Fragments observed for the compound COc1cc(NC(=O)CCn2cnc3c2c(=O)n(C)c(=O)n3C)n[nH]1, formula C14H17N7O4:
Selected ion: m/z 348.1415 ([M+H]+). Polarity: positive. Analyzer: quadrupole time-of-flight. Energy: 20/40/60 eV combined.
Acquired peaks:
{"mz": [81.045,114.067,123.056,124.052,178.061,181.072,193.072,235.083],
 "relInt": [0.04,0.11,0.10,0.06,0.15,0.33,0.23,1.00],
 "ion": ["C4H5N2+","C4H8N3O+","C6H7N2O+","C5H6N3O+","C8H8N3O2+","C7H9N4O2+","C8H9N4O2+","C10H11N4O3+"]}
